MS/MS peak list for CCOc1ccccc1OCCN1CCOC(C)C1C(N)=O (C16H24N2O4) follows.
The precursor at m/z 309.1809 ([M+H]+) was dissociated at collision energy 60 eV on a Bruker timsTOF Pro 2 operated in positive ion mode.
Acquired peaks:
5-30%: [137.0601 [C8H9O2+]]
>30%: [68.0504 [C4H6N+], 81.0344 [C5H5O+], 84.0450 [C4H6NO+], 91.0552 [C7H7+], 98.0606 [C5H8NO+], 99.0687 [C5H9NO+], 109.0292 [C6H5O2+], 112.0765 [C6H10NO+], 121.0291 [C7H5O2+], 126.0919 [C7H12NO+], 142.0868 [C7H12NO2+]]
